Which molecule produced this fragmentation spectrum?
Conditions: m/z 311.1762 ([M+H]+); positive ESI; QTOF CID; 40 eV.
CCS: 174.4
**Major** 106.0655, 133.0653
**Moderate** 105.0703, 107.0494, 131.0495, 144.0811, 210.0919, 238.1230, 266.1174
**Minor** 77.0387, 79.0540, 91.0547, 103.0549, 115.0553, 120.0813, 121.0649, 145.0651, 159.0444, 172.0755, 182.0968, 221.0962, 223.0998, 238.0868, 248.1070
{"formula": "C19H22N2O2", "smiles": "CCNCc1ccccc1NC(=O)C1CCOc2ccccc21", "name": "N-{2-[(ethylamino)methyl]phenyl}-3,4-dihydro-2H-1-benzopyran-4-carboxamide"}
